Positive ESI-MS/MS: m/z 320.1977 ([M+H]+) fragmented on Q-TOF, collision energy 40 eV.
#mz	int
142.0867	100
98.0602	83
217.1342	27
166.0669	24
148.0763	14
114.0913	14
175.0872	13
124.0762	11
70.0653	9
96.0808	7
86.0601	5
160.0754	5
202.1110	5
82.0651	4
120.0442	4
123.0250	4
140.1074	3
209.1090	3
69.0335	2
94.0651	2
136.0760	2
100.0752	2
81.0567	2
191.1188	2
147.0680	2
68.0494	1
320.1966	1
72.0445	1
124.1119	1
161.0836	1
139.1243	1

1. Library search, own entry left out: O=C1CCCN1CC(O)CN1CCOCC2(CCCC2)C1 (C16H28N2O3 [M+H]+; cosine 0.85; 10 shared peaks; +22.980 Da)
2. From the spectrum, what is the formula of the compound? C17H25N3O3
3. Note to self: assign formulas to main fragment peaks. 217.1342 C13H17N2O+; 148.0763 C9H10NO+; 142.0867 C7H12NO2+; 114.0913 C6H12NO+; 98.0602 C5H8NO+
4. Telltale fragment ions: 70.0653 = pyrrolinium (proline/pyrrolidine immonium)
5. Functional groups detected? lactam, phenol, alcohol, tertiary amine, aniline nitrogen, benzene ring, piperazine
6. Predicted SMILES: O=C1CCCN1CC(O)CN1CCN(c2cccc(O)c2)CC1
